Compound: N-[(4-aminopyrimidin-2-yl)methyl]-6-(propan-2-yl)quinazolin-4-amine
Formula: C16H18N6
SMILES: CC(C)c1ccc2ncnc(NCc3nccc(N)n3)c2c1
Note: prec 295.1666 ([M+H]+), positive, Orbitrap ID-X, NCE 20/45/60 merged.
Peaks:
69.045	2
81.044	10 [C4H5N2+]
96.055	14 [C4H6N3+]
108.055	3 [C5H6N3+]
123.066	25 [C5H7N4+]
157.076	3 [C10H9N2+]
158.071	5 [C9H8N3+]
158.084	10 [C10H10N2+]
173.107	24 [C11H13N2+]
200.118	10 [C12H14N3+]
262.109	7 [C15H12N5+]
263.117	3 [C15H13N5+]
278.140	9 [C16H16N5+]
279.136	8 [C15H15N6+]
280.144	3 [C15H16N6+]
295.167	100 [C16H19N6+]
